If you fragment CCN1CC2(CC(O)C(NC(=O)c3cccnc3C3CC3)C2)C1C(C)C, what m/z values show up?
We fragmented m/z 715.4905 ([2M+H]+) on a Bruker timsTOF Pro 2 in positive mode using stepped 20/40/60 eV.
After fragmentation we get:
358.251 <100>
340.237 <5>
301.191 <18>
178.160 <4>
163.087 <7>
146.060 <7>
133.102 <2>
122.096 <3>
